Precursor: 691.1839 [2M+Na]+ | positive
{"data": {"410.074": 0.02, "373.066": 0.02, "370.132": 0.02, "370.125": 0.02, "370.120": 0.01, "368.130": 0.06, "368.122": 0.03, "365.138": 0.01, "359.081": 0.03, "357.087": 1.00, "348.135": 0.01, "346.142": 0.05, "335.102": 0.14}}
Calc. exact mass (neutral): 334.0963. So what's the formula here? C14H17F3N2O2S. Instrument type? Bruker timsTOF Pro 2. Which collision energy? 20 eV. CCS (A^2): 255.2.
